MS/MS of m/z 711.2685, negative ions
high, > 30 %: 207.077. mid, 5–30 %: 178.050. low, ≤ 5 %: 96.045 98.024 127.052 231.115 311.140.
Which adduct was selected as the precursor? [2M-H]-. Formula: C19H20N2O5. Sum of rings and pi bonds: 11. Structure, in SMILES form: c1cc(CN2CC(C(=O)NCc3ccc(C(=O)O)o3)CC2=O)ccc1C. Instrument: Bruker timsTOF Pro 2. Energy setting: 60 eV. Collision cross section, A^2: 252.8.
